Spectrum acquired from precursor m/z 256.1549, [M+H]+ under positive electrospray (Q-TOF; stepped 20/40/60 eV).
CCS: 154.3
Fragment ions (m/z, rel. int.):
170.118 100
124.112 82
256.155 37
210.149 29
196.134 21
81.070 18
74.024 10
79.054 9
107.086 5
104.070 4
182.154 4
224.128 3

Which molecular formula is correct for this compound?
C13H21NO4
Give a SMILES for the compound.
COC(C)C(=O)N1C(C(=O)O)CC2CCCCC21
